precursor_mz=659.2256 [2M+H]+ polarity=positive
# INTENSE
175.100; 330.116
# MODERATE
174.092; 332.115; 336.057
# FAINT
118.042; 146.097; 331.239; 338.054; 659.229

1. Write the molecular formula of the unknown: C18H19NO3S
2. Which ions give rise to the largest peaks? 330.116 C18H20NO3S+; 175.100 C11H13NO+; 174.092 C11H12NO+; 146.097 C10H12N+
3. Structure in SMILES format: Cc1ccc(S(=O)(=O)Cc2ccc(C(=O)N3CCC3)cc2)cc1
4. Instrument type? Bruker timsTOF Pro 2
5. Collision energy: stepped 20/40/60 eV
6. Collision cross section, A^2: 254.8
